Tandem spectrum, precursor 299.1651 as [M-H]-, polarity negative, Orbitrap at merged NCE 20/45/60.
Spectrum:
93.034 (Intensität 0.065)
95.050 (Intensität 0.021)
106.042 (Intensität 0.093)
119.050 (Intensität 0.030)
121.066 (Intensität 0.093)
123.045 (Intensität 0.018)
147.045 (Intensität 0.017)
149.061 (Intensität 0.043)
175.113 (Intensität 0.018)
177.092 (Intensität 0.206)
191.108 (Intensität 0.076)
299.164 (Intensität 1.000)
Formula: C19H24O3
Smiles: Oc1ccc(CCCCC(O)CCc2ccc(O)cc2)cc1
Name: (+)-Centrolobol
